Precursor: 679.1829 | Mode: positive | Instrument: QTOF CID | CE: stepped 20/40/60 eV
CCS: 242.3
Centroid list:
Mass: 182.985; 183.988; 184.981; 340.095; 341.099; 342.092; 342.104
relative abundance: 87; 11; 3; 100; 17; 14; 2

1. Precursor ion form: [2M+H]+
2. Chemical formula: C16H18ClNO5
3. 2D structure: O=C(O)CCC1CCCN(C(=O)c2cc(Cl)c3c(c2)OCO3)C1
